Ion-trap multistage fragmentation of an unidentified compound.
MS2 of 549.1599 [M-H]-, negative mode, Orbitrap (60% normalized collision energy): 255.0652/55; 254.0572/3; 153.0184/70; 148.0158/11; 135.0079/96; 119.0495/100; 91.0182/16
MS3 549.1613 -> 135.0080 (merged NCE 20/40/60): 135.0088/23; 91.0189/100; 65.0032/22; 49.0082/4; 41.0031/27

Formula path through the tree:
C26H29O13- -(C19H26O10)-> C7H3O3-
Identify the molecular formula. C26H30O13
Anyone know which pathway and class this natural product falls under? Shikimates and Phenylpropanoids / Flavonoids
Write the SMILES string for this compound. O=C(C=Cc1ccc(OC2OC(CO)C(O)C(O)C2OC2OCC(O)(CO)C2O)cc1)c1ccc(O)cc1O
Q: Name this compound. Isoliquiritin apioside
